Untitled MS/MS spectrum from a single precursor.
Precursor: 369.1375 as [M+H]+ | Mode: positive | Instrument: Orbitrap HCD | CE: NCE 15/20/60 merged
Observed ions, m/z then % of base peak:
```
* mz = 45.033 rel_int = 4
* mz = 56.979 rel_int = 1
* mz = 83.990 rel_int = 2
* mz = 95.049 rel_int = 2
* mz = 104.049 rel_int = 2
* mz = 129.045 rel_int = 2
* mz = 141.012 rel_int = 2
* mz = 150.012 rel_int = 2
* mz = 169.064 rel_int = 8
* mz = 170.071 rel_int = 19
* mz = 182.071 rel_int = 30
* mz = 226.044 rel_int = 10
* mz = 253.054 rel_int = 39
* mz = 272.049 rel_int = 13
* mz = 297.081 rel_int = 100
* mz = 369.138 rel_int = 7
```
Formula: C19H20N4O2S
Smiles: CC1(C)COCCN1C(=O)c1csc(-c2cnn(-c3ccccc3)c2)n1
